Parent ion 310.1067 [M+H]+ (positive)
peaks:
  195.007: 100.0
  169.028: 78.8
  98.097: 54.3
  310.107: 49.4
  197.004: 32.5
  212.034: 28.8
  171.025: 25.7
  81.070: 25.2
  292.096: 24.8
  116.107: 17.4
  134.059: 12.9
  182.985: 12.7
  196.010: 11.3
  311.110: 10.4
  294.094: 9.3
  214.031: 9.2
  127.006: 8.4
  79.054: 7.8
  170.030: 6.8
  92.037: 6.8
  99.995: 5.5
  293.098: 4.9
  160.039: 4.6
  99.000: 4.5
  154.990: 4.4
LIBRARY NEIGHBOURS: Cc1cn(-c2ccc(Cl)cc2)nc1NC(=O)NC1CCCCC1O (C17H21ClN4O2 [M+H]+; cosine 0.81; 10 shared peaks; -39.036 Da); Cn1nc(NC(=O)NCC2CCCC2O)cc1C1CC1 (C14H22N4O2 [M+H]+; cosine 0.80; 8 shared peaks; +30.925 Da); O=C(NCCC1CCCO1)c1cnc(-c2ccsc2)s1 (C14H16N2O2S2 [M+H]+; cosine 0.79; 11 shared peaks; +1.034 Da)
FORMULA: C13H16ClN5O2
FRAGMENTS: 212.034 C7H7ClN5O+; 195.007 C7H4ClN4O+; 98.097 C6H12N+
SMILES: O=C(Nc1nc2ccc(Cl)cn2n1)NC1CCCCC1O
INSTRUMENT: Bruker timsTOF Pro 2
COLLISION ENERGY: 20/40/60 eV combined
CCS: 170.4
